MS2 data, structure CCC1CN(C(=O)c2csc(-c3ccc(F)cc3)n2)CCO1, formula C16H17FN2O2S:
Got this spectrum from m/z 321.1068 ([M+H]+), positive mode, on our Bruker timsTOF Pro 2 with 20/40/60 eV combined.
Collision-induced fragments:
[
98.097|5
134.041|23
146.040|3
151.002|5
178.013|35
205.023|4
206.007|100
224.018|6
249.050|38
250.046|9
267.060|4
321.107|53
]
